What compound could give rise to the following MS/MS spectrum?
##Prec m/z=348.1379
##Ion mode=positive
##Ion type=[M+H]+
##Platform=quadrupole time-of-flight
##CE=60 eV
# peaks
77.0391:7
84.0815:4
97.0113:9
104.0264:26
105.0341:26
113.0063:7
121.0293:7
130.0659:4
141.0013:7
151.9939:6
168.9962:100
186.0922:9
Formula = C17H21N3O3S
Smiles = CCS(=O)(=O)c1ccccc1C(=O)N1CCCC1Cn1cccn1
Name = 1-({1-[2-(ethanesulfonyl)benzoyl]pyrrolidin-2-yl}methyl)-1H-pyrazole
